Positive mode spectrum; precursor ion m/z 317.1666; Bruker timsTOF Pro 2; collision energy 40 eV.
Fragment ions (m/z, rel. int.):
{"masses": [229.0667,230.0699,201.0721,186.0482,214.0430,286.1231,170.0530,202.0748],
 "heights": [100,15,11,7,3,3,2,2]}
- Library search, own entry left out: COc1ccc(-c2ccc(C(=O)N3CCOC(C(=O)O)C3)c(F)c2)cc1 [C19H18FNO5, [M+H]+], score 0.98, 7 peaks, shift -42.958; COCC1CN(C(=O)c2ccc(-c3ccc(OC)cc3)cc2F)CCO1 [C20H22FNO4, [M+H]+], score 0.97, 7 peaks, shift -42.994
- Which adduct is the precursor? [M+H]+
- Candidate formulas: C18H21FN2O2 (+2.0 ppm), C13H24N4O3S (+7.6 ppm), C12H26ClFN2O4 (+8.9 ppm); 33 CHNOPSFCl formulas within 10 ppm
- Suggest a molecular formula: C18H21FN2O2
- Detected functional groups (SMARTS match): amide, methoxy, primary amine, benzene ring, aryl fluoride
- What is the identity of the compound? N-(1-aminopropan-2-yl)-3-fluoro-4'-methoxy-N-methyl-[1,1'-biphenyl]-4-carboxamide
- 2D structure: C(=O)(c1ccc(-c2ccc(OC)cc2)cc1F)N(C)C(C)CN
